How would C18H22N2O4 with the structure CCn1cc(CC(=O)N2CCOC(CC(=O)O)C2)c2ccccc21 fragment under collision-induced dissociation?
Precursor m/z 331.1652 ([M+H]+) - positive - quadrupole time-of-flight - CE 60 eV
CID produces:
peak_mz    Relative   label
--------------------------------
77.039     3          C6H5+
103.055    9
115.055    2          C9H7+
128.050    4          C9H6N+
130.066    100        C9H8N+
143.074    28         C10H9N+
158.097    60         C11H12N+
Ion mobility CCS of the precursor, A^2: 178.6
